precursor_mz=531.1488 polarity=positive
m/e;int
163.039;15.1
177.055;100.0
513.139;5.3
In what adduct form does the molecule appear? [M+H]+
Write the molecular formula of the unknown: C26H26O12
MS2 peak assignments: 513.139 C26H25O11+; 177.055 C10H9O3+; 163.039 C9H7O3+
What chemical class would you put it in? Organooxygen compounds
Biosynthetic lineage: Shikimates and Phenylpropanoids > Phenylpropanoids (C6-C3)
Can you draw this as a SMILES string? O=C(C=Cc1ccc(O)c(OC)c1)OC1CC(O)(C(=O)O)CC(O)C1OC(=O)C=Cc1ccc(O)c(O)c1
Title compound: 4-Caffeoyl-5-feruloylquinic acid
Which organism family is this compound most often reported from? Rubiaceae
Instrument: Orbitrap ID-X
Which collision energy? 15% (normalized)
